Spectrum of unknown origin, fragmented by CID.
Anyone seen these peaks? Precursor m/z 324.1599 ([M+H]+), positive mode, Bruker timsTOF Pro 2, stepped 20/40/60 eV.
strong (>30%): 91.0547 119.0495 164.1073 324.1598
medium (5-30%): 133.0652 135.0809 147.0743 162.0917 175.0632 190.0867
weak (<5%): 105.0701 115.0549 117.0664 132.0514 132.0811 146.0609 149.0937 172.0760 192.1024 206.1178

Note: [M+H]+ assumed; M = 324.1599 - 1.0073 = 323.1526 Da.
33 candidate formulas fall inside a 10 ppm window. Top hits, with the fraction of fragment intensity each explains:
C20H21NO3 +1.5 ppm, 94%
C17H22FNO4 -2.1 ppm, 94%
C14H22N5O2P +4.7 ppm, 96%
C13H18FN7O2 +6.3 ppm, 95%
Result: C20H21NO3 (+1.5 ppm, RDBE 11). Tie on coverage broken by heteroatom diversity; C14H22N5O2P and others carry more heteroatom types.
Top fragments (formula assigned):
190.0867 C11H12NO2+, loss of C9H10O
164.1073 C10H14NO+, loss of C10H8O2
133.0652 C9H9O+, loss of C11H13NO2
119.0495 C8H7O+, loss of C12H15NO2
91.0547 C7H7+, loss of C13H15NO3; benzyl/tropylium
Annotated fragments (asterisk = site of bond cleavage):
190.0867 *C(=O)N1CCc2cc(OC)ccc2C1
164.1073 *N1CCc2cc(OC)ccc2C1
133.0652 *CC1OCc2ccccc21
119.0495 *C1OCc2ccccc21
Structure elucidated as COc1ccc2c(c1)CCN(C(=O)CC1OCc3ccccc31)C2; its formula is C20H21NO3.
